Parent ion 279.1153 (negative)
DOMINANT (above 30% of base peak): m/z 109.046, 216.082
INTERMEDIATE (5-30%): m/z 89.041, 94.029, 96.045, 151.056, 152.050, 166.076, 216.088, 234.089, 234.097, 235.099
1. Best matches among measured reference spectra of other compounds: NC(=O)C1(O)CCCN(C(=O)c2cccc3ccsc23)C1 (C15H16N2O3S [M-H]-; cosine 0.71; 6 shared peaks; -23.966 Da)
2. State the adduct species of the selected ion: [M-H]-
3. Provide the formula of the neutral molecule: C14H17FN2O3
4. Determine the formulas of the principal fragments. 216.082 C13H11FNO-, 109.046 C7H6F-, 96.045 C5H6NO-
5. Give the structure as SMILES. Cc1cc(F)cc(C(=O)N2CCCC(O)(C(N)=O)C2)c1
6. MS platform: Bruker timsTOF Pro 2
7. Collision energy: 40 eV
8. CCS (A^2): 163.5
